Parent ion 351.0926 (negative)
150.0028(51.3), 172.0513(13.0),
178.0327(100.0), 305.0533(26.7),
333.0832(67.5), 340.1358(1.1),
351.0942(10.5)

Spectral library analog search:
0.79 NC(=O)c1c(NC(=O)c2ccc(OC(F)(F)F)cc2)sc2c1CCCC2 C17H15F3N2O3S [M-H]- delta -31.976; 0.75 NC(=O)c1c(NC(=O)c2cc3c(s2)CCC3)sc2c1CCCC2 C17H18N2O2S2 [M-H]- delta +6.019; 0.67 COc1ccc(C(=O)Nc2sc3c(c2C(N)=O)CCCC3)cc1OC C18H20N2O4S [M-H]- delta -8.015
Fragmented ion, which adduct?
[M-H]-
Predicted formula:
C18H16N4O2S
Proposed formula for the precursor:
C18H15N4O2S-
Which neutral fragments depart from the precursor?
H2O (water) to 333.0832
Identify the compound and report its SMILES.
NC(=O)c1c(NC(=O)c2cnc3ccccc3n2)sc2c1CCCC2
Which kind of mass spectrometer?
Bruker timsTOF Pro 2
Which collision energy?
40 eV
CCS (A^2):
185.5
